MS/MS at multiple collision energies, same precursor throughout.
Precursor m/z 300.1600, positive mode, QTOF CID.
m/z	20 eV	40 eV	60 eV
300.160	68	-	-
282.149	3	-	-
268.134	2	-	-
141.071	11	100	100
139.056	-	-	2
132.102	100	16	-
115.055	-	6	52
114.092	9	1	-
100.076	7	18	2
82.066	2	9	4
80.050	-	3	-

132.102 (C6H14NO2+) is most intense at low collision energy but is overtaken by 141.071 (C11H9+) at high collision energy.
ADDUCT: [M+H]+
FRAGMENTS: 141.071 C11H9+, 132.102 C6H14NO2+, 100.076 C5H10NO+
FORMULA: C18H21NO3
SMILES: c1cccc2ccc(CC(=O)N3CC(OC)CC3CO)cc12
